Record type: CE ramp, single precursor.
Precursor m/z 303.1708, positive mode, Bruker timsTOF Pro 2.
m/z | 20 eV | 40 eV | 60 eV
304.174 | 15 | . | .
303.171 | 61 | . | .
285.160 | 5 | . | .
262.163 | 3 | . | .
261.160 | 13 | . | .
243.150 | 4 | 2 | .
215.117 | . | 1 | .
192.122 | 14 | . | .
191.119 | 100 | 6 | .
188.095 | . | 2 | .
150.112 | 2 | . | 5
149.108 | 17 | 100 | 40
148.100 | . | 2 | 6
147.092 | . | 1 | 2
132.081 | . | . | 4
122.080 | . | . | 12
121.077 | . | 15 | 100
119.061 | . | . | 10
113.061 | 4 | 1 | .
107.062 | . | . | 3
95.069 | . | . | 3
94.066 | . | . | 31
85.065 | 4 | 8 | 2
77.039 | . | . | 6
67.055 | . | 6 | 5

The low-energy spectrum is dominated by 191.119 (C11H15N2O+), the high-energy spectrum by 121.077 (C7H9N2+).
ADDUCT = [M+H]+
FORMULA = C17H22N2O3
SMILES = CC(=O)N1CCCN(C(=O)C2CCCOC2)c2ccccc21
